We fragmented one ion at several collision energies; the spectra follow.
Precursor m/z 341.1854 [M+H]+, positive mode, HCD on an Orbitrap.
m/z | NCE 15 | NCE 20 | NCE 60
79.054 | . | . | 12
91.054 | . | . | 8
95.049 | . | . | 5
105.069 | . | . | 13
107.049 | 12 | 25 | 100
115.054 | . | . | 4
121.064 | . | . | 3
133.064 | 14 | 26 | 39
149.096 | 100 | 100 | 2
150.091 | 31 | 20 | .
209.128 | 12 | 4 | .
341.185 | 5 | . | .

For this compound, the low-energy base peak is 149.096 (C10H13O+) and the high-energy base peak is 107.049 (C7H7O+).
Main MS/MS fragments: 209.128 C11H17N2O2+; 150.091 C9H12NO+; 149.096 C10H13O+; 133.064 C9H9O+; 107.049 C7H7O+; 105.069 C8H9+; 79.054 C6H7+
Elemental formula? C20H24N2O3
Write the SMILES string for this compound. CC(C)Oc1ccccc1CNC(=O)NC1c2ccccc2CC1O
